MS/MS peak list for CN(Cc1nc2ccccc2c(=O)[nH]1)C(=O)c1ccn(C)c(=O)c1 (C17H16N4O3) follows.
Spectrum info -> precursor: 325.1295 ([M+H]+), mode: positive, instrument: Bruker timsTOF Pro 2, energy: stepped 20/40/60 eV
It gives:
# big peaks, >30%
325.1299,136.0399,80.0495,160.1128
# mid-size peaks, 5-30%
108.0446,307.1188,177.1394,78.0337,132.0813,203.1184
# small peaks, <5%
104.0500,147.0555,174.0676,158.0975,189.0901
Collision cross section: 179.7
